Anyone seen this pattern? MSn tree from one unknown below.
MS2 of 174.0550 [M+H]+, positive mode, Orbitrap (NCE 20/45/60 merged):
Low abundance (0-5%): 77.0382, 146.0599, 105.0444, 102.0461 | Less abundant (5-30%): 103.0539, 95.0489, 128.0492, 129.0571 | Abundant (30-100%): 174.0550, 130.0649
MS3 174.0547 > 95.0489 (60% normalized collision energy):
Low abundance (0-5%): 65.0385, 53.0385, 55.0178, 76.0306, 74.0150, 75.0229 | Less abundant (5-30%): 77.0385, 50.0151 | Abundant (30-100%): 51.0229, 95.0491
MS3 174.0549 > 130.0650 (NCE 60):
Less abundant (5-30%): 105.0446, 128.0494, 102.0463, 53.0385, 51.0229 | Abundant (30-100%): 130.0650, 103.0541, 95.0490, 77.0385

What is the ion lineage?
C10H8NO2+ -(CO2)-> C9H8N+
{"formula": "C10H7NO2", "name": "Quinoline-5-carboxylic acid", "smiles": "O=C(O)c1cccc2ncccc12"}
